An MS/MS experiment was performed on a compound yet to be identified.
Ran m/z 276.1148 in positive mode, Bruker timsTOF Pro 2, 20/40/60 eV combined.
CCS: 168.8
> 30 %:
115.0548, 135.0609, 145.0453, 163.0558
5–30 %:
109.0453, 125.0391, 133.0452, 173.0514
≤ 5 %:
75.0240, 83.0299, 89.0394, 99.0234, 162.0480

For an [M+H]+ ion, the uncharged species has mass 276.1148 - 1.0073 = 275.1075 Da.
The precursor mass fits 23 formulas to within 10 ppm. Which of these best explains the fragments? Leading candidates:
C14H14FN3O2 +1.9 ppm, 99%
C7H11F2N9O +7.5 ppm, 99%
C9H20F2NO4P -8.3 ppm, 34%
Coverage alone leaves C14H14FN3O2 and C7H11F2N9O tied. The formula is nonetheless C14H14FN3O2 (+1.9 ppm, RDBE 9).
What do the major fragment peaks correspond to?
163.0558 C10H8FO+, loss of C4H7N3O
145.0453 C10H6F+, loss of C4H9N3O2
135.0609 C9H8F+, loss of C5H7N3O2
133.0452 C9H6F+, loss of C5H9N3O2
125.0391 C10H5+, loss of C4H10FN3O2
115.0548 C9H7+, loss of C5H8FN3O2
109.0453 C7H6F+, loss of C7H9N3O2; fluorobenzyl
99.0234 C8H3+, loss of C6H12FN3O2
These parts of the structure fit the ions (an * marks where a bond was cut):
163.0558 *C(=O)C1CC1c1cccc(F)c1
135.0609 *C1CC1c1cccc(F)c1
133.0452 *C1CC1c1cccc(F)c1
115.0548 *c1cccc(C2CC2*)c1
Best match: c1(F)cccc(C2CC2C(=O)NCc2nc(C)no2)c1 [C14H14FN3O2]
